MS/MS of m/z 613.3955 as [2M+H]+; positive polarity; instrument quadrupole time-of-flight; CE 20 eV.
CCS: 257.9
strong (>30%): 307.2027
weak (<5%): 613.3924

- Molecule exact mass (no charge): 306.1943
- Assigned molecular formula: C17H26N2O3
- Exercise: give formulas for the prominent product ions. 307.2027 C17H27N2O3+
